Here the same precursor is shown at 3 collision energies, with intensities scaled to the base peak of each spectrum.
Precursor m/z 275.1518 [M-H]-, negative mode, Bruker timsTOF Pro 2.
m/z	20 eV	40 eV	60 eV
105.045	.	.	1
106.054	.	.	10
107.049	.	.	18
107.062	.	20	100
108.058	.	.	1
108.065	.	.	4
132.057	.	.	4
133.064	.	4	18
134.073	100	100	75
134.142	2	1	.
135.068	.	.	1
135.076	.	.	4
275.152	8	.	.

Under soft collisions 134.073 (C7H8N3-) leads; under hard collisions 107.062 (C6H7N2-) leads.
Fragments: 134.073 C7H8N3-, 107.062 C6H7N2-
Formula: C14H20N4O2
Smiles: COC1(CNC(=O)Nc2cnc(C3CC3)nc2)CCC1
